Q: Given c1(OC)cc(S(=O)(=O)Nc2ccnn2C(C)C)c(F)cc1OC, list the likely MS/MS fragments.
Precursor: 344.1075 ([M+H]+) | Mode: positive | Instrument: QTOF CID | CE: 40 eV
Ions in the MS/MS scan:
82.0405, 3.5 (C3H4N3+); 83.0482, 3.1; 95.0295, 3.7 (C6H4F+); 113.0402, 8.7 (C6H6FO+); 141.0352, 43.5 (C7H6FO2+); 155.0511, 7.2 (C8H8FO2+); 156.0588, 100.0; 171.0458, 4.7; 203.0492, 3.2; 205.0650, 5.9; 207.0805, 3.7; 236.0838, 4.4
Collision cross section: 176.5
